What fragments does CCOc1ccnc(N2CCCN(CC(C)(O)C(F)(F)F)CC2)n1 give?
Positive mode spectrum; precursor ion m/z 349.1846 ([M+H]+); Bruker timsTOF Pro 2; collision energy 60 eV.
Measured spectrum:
Big peaks: 124.052; 152.083; 95.025. Mid-size peaks: 82.030; 150.067; 138.054 [C5H7F3N+]; 138.067; 184.095 [C7H13F3NO+]; 156.064 [C5H9F3NO+]; 178.099; 123.056; 140.083.
Collision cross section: 170.8
